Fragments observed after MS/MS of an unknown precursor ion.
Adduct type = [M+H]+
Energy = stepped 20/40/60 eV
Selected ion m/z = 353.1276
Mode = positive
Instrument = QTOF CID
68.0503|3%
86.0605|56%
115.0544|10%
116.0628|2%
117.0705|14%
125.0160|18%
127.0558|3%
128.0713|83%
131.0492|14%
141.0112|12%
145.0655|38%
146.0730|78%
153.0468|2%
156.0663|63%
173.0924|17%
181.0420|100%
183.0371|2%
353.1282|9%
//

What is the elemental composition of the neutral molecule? C17H21ClN2O4
Elucidated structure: CC(=O)N1CC(O)CC1C(=O)NC1CCCOc2c(Cl)cccc21
